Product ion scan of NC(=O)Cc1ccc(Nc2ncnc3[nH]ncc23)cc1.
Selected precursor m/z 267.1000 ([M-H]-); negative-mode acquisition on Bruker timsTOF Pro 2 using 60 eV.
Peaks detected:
65.016, 0.08
90.010, 0.64
92.027, 0.34
105.034, 0.30
106.028, 0.11
117.054, 0.06
130.054, 1.00
132.032, 0.92
133.040, 0.10
154.053, 0.42
194.070, 0.07
CCS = 165.1
